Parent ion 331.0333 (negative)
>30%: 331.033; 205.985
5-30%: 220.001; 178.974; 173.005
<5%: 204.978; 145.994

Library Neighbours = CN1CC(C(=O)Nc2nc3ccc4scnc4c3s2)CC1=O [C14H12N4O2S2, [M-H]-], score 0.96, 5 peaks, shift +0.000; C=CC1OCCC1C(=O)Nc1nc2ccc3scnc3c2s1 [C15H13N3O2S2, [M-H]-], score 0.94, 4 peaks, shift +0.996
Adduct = [M-H]-
Formula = C14H12N4O2S2
Fragments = 220.001 C9H6N3S2-; 205.985 C8H4N3S2-
Smiles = CNC(=O)C1(C(=O)Nc2nc3ccc4scnc4c3s2)CC1
Instrument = Bruker timsTOF Pro 2
Collision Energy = 20/40/60 eV combined
Ccs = 178.3
